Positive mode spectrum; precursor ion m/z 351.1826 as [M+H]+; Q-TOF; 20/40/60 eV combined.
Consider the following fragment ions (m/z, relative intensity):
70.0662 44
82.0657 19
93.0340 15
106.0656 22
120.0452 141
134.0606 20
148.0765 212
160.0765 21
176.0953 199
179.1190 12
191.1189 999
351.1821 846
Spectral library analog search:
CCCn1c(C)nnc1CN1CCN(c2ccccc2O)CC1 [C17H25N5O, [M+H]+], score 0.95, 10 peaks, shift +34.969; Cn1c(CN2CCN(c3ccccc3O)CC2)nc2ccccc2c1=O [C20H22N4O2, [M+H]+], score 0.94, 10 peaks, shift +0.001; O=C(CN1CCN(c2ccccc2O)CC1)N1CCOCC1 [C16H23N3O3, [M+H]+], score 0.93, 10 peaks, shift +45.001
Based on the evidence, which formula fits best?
C20H22N4O2
Ion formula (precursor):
C20H23N4O2+
Structure, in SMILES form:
N#Cc1ccccc1NC(=O)CCN1CCN(c2ccccc2O)CC1
